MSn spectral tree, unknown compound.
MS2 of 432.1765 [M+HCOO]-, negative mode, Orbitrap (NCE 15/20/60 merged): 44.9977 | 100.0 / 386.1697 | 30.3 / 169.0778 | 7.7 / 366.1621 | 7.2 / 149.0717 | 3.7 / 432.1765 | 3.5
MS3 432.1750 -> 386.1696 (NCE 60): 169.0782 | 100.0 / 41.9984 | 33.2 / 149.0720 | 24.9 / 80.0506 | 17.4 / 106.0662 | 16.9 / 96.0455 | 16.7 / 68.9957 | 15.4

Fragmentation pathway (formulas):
C19H25F3N3O5- -(CH2O2)-> C18H23F3N3O3-
FORMULA	C18H24F3N3O3
SMILES	O=C(NC1CCN(C(=O)c2ccoc2)CC1)C1CCCN(CC(F)(F)F)C1
